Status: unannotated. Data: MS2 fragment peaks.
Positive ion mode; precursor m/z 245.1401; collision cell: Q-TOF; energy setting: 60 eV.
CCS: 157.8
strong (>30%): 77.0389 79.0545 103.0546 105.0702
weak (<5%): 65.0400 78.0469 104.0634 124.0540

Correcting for [M+H]+, the parent compound comes out at 245.1401 - 1.0073 = 244.1328 Da.
Q: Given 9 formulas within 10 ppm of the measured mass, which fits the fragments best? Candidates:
C5H18ClFN8 +0.5 ppm, 85%
C13H16N4O +1.7 ppm, 99%
C10H17FN4O2 -3.0 ppm, 87%
C11H21N2O2P -5.1 ppm, 87%
C7H18F2N4O3 -7.7 ppm, 26%
Preferred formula C13H16N4O -- +1.7 ppm, RDBE 8, strongest fragment support.
My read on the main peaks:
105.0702 C8H9+, loss of C5H8N4O
103.0546 C8H7+, loss of C5H10N4O
79.0545 C6H7+, loss of C7H10N4O
77.0389 C6H5+, loss of C7H12N4O; phenyl
Parts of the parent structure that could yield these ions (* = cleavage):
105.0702 *Cc1ccccc1C
103.0546 *Cc1ccccc1C
79.0545 *c1ccccc1*
77.0389 *c1ccccc1*
Taken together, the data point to 4-amino-5-methyl-N-[(2-methylphenyl)methyl]-1H-pyrazole-3-carboxamide (C13H16N4O; Cc1ccccc1CNC(=O)c1n[nH]c(C)c1N).
